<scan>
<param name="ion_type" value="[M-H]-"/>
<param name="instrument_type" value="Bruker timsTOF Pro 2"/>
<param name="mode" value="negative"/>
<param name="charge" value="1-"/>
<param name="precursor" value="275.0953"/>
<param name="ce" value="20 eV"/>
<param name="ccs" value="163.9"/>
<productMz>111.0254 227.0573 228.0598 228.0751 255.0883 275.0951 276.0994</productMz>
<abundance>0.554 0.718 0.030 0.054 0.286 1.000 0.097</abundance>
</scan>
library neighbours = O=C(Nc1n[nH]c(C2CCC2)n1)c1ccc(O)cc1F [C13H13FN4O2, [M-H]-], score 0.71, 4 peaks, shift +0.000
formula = C13H13FN4O2
rdbe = 9
smiles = O=C(Nc1nnc2n1CCCC2)c1c(O)cccc1F
name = 2-fluoro-6-hydroxy-N-{5H,6H,7H,8H-[1,2,4]triazolo[4,3-a]pyridin-3-yl}benzamide
